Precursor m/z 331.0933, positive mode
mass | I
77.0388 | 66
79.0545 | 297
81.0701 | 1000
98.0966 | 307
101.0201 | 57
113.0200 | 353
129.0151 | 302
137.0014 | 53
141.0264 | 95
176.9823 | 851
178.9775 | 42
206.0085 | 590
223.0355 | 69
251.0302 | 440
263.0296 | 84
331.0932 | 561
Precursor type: [M+H-H2O]+. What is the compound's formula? C14H18F2N2O4S. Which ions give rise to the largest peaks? 206.0085 C7H6F2NO2S+, 176.9823 C6H3F2O2S+, 81.0701 C6H9+. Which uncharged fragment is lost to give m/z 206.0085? C7H11NO. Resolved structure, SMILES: O=C(CNS(=O)(=O)c1c(F)cccc1F)NCC1(O)CCCC1. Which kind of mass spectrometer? Bruker timsTOF Pro 2. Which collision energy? 20/40/60 eV combined. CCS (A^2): 172.6.
